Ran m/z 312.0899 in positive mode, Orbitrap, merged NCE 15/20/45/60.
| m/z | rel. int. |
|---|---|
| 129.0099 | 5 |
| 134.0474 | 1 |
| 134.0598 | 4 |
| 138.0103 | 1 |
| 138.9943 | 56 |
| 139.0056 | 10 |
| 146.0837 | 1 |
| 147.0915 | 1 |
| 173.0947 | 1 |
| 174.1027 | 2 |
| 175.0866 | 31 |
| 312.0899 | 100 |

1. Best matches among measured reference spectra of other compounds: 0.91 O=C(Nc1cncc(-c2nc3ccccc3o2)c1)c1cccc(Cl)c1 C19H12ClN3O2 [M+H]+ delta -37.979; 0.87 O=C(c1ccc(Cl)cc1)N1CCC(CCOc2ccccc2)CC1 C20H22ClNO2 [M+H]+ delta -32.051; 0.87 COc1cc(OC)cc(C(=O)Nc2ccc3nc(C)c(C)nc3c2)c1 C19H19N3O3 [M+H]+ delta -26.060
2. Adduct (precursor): [M+H]+
3. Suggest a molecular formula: C17H14ClN3O
4. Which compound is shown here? 4-chloro-N-(2,3-dimethyl-6-quinoxalinyl)benzamide
5. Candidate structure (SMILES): c1(C)nc2cc(NC(=O)c3ccc(Cl)cc3)ccc2nc1C
